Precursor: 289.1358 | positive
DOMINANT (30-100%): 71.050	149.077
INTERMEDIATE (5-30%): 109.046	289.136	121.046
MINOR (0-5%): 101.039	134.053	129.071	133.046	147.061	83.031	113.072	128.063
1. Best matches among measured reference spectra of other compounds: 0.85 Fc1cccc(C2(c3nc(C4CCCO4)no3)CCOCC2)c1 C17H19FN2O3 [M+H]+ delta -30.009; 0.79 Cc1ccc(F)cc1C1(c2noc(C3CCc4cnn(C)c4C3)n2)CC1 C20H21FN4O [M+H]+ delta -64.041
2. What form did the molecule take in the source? [M+H]+
3. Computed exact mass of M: 288.1274
4. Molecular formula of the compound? C16H17FN2O2
5. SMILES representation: C1CCOC1c1noc(C2(c3cccc(F)c3)CCC2)n1
6. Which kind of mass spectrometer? Bruker timsTOF Pro 2
7. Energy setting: stepped 20/40/60 eV
8. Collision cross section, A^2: 164.2
